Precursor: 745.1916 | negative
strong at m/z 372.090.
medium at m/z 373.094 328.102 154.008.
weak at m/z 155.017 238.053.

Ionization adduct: [2M-H]-
neutral_monoisotopic_mass: 373.0984
Chemical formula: C19H19NO5S
What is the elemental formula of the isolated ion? C38H37N2O10S2-
Q: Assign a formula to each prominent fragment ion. 372.090 C19H18NO5S-; 328.102 C18H18NO3S-; 154.008 C7H6O2S-
Sum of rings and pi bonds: 11
Any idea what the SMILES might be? O=C(O)c1cccc(CS(=O)(=O)N2CCC3(C2)OCc2ccccc23)c1
MS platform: Bruker timsTOF Pro 2
Which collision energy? 20/40/60 eV combined
